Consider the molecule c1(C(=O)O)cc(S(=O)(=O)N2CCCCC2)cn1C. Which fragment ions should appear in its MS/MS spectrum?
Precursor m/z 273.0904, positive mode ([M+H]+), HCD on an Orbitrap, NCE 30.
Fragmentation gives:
188.0012 <100> = C6H6NO4S+ / 84.0806 <27> = C5H10N+ / 140.0341 <26> / 273.0905 <4> = C11H17N2O4S+ / 85.0884 <4> = C5H11N+ / 134.9787 <4> / 124.0393 <3> = C6H6NO2+ / 166.9953 <3> / 108.0442 <2> = C6H6NO+
